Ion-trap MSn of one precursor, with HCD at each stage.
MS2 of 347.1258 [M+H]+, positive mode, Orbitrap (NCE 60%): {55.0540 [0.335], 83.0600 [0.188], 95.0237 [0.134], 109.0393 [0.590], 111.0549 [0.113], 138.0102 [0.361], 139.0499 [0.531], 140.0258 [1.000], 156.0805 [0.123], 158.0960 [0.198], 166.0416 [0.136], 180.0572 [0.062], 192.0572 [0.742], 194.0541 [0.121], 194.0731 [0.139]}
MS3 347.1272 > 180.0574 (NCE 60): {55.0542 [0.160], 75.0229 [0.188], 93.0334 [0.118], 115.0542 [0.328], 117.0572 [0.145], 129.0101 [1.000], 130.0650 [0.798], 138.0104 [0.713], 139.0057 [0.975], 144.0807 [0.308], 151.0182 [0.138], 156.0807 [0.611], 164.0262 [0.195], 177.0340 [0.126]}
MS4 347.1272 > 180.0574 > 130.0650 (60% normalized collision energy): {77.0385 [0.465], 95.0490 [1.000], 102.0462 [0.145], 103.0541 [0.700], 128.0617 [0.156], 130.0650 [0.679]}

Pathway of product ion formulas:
C17H20ClN4O2+ -(C7H9N3O2)-> C10H11ClN+ -(CH3Cl)-> C9H8N+
1. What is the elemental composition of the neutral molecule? C17H19ClN4O2
2. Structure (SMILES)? COc1nccc(C(=O)NCC2CCN(c3ccc(Cl)cc3)C2)n1
